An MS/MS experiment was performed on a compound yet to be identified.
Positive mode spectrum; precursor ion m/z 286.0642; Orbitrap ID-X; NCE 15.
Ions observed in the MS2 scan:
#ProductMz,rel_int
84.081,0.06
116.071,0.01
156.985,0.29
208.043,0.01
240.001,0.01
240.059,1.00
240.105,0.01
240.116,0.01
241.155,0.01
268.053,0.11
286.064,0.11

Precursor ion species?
[M+H]+
Molecular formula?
C13H13ClFNO3
Structure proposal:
O=C(NC1(C(=O)O)CCCC1)c1cccc(F)c1Cl
